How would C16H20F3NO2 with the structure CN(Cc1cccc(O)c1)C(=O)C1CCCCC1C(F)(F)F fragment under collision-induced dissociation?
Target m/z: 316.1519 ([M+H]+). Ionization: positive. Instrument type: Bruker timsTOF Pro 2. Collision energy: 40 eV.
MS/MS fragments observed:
77.0386:106 C6H5+
79.0542:49 C6H7+
107.0495:999 C7H7O+
131.0676:37 C7H9F2+
CCS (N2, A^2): 165.8
